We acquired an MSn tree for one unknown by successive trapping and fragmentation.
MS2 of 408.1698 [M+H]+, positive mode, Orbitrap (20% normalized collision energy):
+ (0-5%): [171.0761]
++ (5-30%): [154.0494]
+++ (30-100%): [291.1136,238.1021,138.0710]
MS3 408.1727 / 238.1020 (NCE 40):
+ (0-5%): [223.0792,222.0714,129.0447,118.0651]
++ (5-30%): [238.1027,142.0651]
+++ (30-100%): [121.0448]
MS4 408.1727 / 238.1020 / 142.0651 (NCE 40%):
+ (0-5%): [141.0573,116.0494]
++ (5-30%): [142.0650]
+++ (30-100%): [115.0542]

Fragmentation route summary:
C23H23FN3O3+, minus C7H10N2O3 gives C16H13FN+, minus C6H5F gives C10H8N+
{"formula": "C23H22FN3O3", "smiles": "COc1cc(CCC(=O)NCC(c2ccc(F)cc2)c2c[nH]c3ccccc23)on1"}
